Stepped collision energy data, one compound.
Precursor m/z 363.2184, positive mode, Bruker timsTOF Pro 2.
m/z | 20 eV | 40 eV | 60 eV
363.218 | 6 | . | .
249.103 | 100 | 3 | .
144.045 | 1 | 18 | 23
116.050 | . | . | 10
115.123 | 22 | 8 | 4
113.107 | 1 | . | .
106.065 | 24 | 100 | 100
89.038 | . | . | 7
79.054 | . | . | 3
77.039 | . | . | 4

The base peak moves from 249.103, C16H13N2O+, at the lowest energy to 106.065, C7H8N+, at the highest.
Which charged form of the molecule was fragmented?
[M+H]+
What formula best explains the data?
C22H26N4O
Top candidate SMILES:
CCN1CCN(Cc2ccc(NC(=O)c3cc4ccccc4[nH]3)cc2)CC1
